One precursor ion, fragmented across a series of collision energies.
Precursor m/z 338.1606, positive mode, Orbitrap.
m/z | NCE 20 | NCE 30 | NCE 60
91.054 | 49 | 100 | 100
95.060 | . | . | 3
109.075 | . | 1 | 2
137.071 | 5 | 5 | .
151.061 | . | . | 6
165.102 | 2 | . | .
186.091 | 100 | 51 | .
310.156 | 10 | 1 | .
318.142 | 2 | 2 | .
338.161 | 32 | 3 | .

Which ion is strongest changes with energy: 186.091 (C12H12NO+) at the low end, 91.054 (C7H7+) at the high end.
Question: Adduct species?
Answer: [M+H]+
Question: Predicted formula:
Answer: C18H19N5O2
Question: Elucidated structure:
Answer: C(C1CC(=O)N(Cc2ccccc2)C1)n1c(C)cn2nncc2c1=O
